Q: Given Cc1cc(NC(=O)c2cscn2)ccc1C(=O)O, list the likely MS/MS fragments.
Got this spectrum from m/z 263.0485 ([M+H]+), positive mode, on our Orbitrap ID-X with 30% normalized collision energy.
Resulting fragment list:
above 30% of base peak | 129.9955, 134.0598
5-30% | 111.9849, 245.0378
below 5% | 61.0104, 69.0334, 79.0209
